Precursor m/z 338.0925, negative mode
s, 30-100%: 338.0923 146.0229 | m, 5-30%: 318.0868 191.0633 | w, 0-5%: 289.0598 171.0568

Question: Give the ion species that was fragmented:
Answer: [M-H]-
Question: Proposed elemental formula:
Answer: C16H13F4N3O
Question: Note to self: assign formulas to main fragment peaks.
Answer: 318.0868 C16H11F3N3O-; 191.0633 C10H8FN2O-; 146.0229 C6H3F3N-
Question: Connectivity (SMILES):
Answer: O=C(Nc1ccc2c(c1F)CCNC2)c1cccnc1C(F)(F)F
Question: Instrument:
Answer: Bruker timsTOF Pro 2
Question: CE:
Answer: 20 eV
Question: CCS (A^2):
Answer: 175.9
